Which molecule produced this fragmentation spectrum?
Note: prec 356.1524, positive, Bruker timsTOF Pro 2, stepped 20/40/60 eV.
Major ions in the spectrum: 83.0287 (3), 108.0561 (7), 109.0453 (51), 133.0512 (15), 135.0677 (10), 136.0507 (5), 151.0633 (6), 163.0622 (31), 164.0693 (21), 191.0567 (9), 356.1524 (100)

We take [M+H]+, so the intact neutral weighs 356.1524 - 1.0073 = 355.1451 Da.
58 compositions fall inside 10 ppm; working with C18H18FN5O2 (+1.9 ppm; RDBE 12).
Fragment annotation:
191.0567 C8H7N4O2+, loss of C10H12FN
133.0512 C6H5N4+, loss of C12H14FNO2
109.0453 C7H6F+, loss of C11H13N5O2; fluorobenzyl
All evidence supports C18H18FN5O2 with the connectivity Cn1ncc2c(=O)n(CC(=O)N(Cc3ccccc3F)C3CC3)cnc21.
